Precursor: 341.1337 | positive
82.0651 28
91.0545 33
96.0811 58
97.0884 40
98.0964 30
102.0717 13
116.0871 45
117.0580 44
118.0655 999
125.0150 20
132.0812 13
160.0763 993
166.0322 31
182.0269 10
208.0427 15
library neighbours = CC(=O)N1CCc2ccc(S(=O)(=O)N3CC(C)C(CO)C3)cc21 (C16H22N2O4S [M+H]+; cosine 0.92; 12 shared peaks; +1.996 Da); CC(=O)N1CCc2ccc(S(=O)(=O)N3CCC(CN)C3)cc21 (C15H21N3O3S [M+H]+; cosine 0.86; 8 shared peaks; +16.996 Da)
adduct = [M+H]+
formula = C16H21FN2O3S
precursor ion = C16H22FN2O3S+
fragments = 118.0655 C8H8N+, 116.0871 C6H11FN+, 97.0884 C6H11N+, 96.0811 C6H10N+, 91.0545 C7H7+
groups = amide; sulfonamide; benzene ring; piperidine
smiles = c12cc(S(=O)(=O)N3CCCC(C)(F)C3)ccc1CCN2C(C)=O
instrument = Bruker timsTOF Pro 2
collision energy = 40 eV
ccs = 175.1
